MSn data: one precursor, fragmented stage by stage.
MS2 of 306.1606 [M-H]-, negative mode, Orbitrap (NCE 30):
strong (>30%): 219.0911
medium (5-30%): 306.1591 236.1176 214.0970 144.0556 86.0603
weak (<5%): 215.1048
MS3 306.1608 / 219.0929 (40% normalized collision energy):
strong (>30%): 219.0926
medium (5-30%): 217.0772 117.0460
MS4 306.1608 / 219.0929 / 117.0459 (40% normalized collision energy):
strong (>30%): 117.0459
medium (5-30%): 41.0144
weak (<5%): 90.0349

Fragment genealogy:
C19H20N3O-, minus C4H9NO gives C15H11N2-, minus C8H6 gives C7H5N2-
Molecular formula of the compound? C19H21N3O
Translate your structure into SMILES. CC(C)C(=O)NC(Cc1ccccc1)c1nc2ccccc2[nH]1
